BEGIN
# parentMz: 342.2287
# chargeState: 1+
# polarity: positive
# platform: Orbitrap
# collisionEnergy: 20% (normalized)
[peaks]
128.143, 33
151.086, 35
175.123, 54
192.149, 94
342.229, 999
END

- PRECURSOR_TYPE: [M+H]+
- Exact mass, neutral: 341.2216
- Formulas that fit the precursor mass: C19H27N5O (-0.4 ppm), C11H29ClFN9 (-1.2 ppm), C16H28FN5O2 (-3.8 ppm); 9 CHNOPSFCl formulas within 5 ppm
- Determine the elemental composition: C19H27N5O
- Resolved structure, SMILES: CC(C)n1ccc(CC(=O)N2CCc3nc(C(C)(C)C)ncc3C2)n1
